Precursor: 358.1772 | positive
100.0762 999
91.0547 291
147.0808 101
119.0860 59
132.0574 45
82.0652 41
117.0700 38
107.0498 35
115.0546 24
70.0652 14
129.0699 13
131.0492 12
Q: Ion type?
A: [M+H]+
Q: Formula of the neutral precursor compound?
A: C19H23N3O4
Q: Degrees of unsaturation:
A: 10
Q: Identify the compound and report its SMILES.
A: COc1ccccc1C1(NC(=O)c2coc(CN3CCC(O)C3)n2)CC1
Q: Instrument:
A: Bruker timsTOF Pro 2
Q: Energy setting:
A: 40 eV
Q: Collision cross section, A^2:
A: 190.4
